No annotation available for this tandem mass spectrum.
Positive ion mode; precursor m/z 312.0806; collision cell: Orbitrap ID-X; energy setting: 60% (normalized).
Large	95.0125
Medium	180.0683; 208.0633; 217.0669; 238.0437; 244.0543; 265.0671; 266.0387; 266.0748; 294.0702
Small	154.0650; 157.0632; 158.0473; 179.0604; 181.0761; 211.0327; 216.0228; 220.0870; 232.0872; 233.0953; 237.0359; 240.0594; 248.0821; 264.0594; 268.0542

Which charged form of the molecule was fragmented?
[M+H]+
How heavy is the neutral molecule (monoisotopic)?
311.0728
What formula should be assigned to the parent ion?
C16H14N3O2S+
Top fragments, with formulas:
294.0702 C16H12N3OS+, 266.0748 C15H12N3S+, 266.0387 C14H8N3OS+, 265.0671 C15H11N3S+, 244.0543 C12H10N3OS+, 238.0437 C13H8N3S+, 232.0872 C15H10N3+, 95.0125 C5H3O2+
Calculated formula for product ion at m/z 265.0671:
C15H11N3S+
Which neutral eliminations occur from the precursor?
H2O (water) to 294.0702, C3H6O2 (C3H6O2 (methyl acetate or propionic acid)) to 238.0437
What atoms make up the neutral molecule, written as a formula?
C16H13N3O2S
Degrees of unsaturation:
12
Functional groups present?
amide, thioether, benzene ring, furan, imidazole
Structural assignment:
O=C(Nc1ccccc1-c1cn2c(n1)SCC2)c1ccco1
